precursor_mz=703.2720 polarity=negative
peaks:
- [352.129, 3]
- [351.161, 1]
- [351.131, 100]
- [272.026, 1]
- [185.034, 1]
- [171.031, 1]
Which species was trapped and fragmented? [2M-H]-
What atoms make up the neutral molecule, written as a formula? C18H19F3N2O2
Note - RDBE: 9
Instrument: Bruker timsTOF Pro 2
Which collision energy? 60 eV
Collision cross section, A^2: 255.6
